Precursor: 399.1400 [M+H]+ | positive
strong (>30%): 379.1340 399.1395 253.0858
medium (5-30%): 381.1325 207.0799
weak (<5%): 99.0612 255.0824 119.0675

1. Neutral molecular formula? C15H24F2N2O6S
2. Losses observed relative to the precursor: H2O (water) to 381.1325; FH (hydrogen fluoride) to 379.1340
3. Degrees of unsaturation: 4
4. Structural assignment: CS(=O)(=O)N(CC(=O)O)CC1CN(C(=O)C2CCC(F)(F)CC2)CCO1
5. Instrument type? Bruker timsTOF Pro 2
6. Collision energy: 20 eV
7. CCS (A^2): 185.0
